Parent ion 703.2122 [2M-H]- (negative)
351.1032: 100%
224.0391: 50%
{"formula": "C16H20N2O5S", "groups": "carboxylic acid; lactam; sulfonamide; benzene ring; pyrrolidine", "smiles": "C1(C(=O)O)CCC(C)N1S(=O)(=O)c1ccc(N2CCCC2=O)cc1", "name": "rac-(2R,5R)-5-methyl-1-[4-(2-oxopyrrolidin-1-yl)benzenesulfonyl]pyrrolidine-2-carboxylic acid", "instrument": "Bruker timsTOF Pro 2", "collision_energy": "40 eV", "ccs": "242.9"}
